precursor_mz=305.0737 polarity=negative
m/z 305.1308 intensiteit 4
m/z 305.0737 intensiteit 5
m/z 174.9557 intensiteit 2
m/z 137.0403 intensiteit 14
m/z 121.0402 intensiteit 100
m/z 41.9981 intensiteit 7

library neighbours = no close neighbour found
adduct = [M-H]-
candidate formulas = C18H11FN2O2 (+1.7 ppm), C15H12F2N2O3 (-2.0 ppm), C8H17F3N4OS2 (+4.5 ppm); 34 CHNOPSFCl formulas within 5 ppm
formula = C15H12F2N2O3
smiles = O=C(O)CC(NC(=O)c1ccncc1)c1ccc(F)cc1F
instrument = Orbitrap ID-X
collision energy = 20% (normalized)
